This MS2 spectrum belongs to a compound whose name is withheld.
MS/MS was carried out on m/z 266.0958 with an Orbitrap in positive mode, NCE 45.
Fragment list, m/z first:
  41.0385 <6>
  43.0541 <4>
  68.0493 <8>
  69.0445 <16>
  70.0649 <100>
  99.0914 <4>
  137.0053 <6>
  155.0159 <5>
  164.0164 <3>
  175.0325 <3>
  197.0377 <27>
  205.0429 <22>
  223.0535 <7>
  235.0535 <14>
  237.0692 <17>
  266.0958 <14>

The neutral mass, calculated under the [M+H]+ assumption, is 266.0958 - 1.0073 = 265.0885 Da.
5 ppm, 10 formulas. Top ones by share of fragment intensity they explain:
C12H15N3O2S +0.1 ppm, 100%
C10H9F2N7 -0.9 ppm, 82%
C11H17ClFNO3 +1.6 ppm, 84%
The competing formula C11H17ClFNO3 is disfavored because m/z 69.0445, explained by C12H15N3O2S as C3H5N2+, is not a subformula ion of it.
C12H15N3O2S (+0.1 ppm, RDBE 7) gives the best fit to the product ions.
So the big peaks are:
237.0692 C11H13N2O2S+, loss of CH3N
235.0535 C11H11N2O2S+, loss of methylamine (CH5N)
205.0429 C10H9N2OS+, loss of C2H7NO
197.0377 C8H9N2O2S+, loss of C4H7N
70.0649 C4H8N+, loss of C8H8N2O2S; pyrrolinium (proline/pyrrolidine immonium)
69.0445 C3H5N2+, loss of C9H11NO2S
68.0493 C4H6N+, loss of C8H10N2O2S
Which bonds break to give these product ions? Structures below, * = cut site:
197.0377 *N(C)C1=NS(=O)(=O)c2ccccc21
70.0649 *C1CCNC1
68.0493 *C1CCNC1
With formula C12H15N3O2S, the structure that explains the spectrum is CN(C1=NS(=O)(=O)c2ccccc21)C1CCNC1.
